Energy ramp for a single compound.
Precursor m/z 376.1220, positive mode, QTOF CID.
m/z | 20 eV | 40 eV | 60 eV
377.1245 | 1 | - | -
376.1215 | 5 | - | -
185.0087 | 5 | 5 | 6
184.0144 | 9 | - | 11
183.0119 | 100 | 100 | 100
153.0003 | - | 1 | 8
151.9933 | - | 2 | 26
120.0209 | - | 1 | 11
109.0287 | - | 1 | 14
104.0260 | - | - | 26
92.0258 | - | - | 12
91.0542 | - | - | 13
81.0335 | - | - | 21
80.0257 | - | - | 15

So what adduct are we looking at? [M+H]+
Annotated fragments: 183.0119 C8H7O3S+; 151.9933 C7H4O2S+; 120.0209 C7H4O2+; 104.0260 C7H4O+; 92.0258 C6H4O+; 91.0542 C7H7+; 81.0335 C5H5O+
Formula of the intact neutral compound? C19H21NO5S
Structure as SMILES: CS(=O)(=O)c1ccccc1C(=O)Nc1cccc(OCC2CCCO2)c1
